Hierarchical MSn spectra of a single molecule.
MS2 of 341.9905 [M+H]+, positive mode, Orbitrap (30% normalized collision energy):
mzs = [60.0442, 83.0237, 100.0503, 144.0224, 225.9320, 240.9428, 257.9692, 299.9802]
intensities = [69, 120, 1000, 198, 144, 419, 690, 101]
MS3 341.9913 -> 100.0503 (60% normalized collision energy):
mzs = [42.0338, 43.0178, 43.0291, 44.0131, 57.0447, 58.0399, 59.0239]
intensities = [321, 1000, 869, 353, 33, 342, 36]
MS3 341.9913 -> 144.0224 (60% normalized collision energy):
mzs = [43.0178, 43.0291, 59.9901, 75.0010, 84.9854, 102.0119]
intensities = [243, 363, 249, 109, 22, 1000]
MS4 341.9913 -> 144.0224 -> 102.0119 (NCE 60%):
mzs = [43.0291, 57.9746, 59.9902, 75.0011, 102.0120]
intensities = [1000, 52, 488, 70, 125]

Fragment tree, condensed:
C12H13BrN3O2S+ -(C9H7BrOS)-> C3H6N3O+
C12H13BrN3O2S+ -(C8H7BrO)-> C4H6N3OS+ -(C2H2O)-> C2H4N3S+
{"formula": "C12H12BrN3O2S", "smiles": "CC(=O)NC1=NN(C(C)=O)C(c2ccc(Br)cc2)S1"}
